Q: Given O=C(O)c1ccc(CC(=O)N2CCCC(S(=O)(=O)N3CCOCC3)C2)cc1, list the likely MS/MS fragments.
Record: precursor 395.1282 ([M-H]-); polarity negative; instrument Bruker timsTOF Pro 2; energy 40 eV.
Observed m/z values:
# high, over 30%
150.0226 86.0614 189.0707 91.0556
# mid, 5 to 30%
202.1236 148.0427 395.1279 266.0861 64.9708 233.0973 105.9963 204.0713
Collision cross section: 185.9
